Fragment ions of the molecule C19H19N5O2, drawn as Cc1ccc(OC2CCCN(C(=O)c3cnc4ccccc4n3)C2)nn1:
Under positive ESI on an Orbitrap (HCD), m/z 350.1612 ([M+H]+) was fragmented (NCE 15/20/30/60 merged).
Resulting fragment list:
129.045 16
147.055 76
175.050 4
186.066 3
240.113 100
